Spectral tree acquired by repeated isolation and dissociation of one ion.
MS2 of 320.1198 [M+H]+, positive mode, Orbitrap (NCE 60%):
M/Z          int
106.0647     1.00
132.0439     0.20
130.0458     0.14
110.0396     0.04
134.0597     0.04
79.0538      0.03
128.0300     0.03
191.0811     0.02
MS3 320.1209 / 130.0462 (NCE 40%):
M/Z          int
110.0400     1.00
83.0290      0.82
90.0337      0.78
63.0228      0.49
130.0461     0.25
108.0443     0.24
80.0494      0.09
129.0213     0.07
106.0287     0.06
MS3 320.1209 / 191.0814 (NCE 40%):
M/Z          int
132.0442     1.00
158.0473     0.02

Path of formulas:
C16H16F2N3O2+, minus C10H10N2O2 gives C6H6F2N+
C16H16F2N3O2+, minus C6H5F2N gives C10H11N2O2+
Formula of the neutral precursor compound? C16H15F2N3O2. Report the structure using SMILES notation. CNC(=O)Cc1ccc(NC(=O)Nc2c(F)cccc2F)cc1.
